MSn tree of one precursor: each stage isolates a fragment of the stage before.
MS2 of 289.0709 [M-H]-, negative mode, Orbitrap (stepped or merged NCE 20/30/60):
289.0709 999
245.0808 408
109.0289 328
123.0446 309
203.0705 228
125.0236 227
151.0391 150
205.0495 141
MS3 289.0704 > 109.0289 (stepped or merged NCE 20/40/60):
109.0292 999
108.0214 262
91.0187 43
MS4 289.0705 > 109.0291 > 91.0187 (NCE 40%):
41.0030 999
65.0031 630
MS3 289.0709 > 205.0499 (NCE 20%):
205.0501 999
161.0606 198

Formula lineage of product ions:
C15H13O6- -(C9H8O4)-> C6H5O2- -(H2O)-> C6H3O-
1. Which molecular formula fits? C15H14O6
2. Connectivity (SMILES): Oc1cc(O)c2c(c1)OC(c1ccc(O)c(O)c1)C(O)C2
